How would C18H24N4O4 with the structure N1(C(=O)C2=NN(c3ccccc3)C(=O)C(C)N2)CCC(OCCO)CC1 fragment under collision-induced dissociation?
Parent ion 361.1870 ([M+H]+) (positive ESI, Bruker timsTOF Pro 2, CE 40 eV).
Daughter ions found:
{299.152, 0.06},{245.104, 0.03},{216.076, 0.02},
{188.083, 0.02},{180.114, 1.00},{160.087, 0.18},
{153.102, 0.02},{152.119, 0.02},{146.061, 0.09},
{139.086, 0.03},{138.067, 0.10},{128.071, 0.09},
{126.067, 0.26},{119.061, 0.03},{110.060, 0.12},
{92.050, 0.09},{84.081, 0.19},{83.061, 0.22}
Ion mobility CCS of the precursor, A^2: 181.8
